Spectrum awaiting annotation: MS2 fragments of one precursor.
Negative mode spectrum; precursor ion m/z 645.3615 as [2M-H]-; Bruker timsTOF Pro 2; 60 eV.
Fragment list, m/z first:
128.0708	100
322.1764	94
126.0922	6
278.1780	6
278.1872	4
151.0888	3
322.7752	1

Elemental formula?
C16H25N3O4
SMILES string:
CC(C)(C)c1noc(CCCC(=O)N2CCC(C)(C(=O)O)C2)n1
